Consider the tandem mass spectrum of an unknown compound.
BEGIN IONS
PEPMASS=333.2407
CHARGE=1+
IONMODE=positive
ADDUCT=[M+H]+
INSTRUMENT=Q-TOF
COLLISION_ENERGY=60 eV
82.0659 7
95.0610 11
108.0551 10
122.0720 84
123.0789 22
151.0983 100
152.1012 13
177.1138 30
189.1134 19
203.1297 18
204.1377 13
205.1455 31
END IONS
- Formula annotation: C17H28N6O
- Annotation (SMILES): CN1CCN(C(=O)C2CCN(c3ccnc(N(C)C)n3)CC2)CC1
- Substance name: N,N-dimethyl-4-[4-(4-methylpiperazine-1-carbonyl)piperidin-1-yl]pyrimidin-2-amine
